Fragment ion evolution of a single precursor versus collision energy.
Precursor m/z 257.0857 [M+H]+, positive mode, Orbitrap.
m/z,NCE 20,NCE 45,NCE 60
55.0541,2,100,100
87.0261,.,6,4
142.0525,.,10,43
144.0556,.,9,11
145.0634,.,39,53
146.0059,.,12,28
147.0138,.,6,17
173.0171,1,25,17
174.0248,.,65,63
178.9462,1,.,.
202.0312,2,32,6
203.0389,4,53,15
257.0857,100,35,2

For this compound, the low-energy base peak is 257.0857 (C13H13N4S+) and the high-energy base peak is 55.0541 (C4H7+).
1. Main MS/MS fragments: 203.0389 C9H7N4S+, 202.0312 C9H6N4S+, 55.0541 C4H7+
2. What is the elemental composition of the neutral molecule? C13H12N4S
3. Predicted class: Organoheterocyclic compounds > Indoles and derivatives > Indoles
4. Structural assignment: C=C(C)CSc1nnc2c(n1)[nH]c1ccccc12
5. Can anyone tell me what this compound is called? Rbin-1
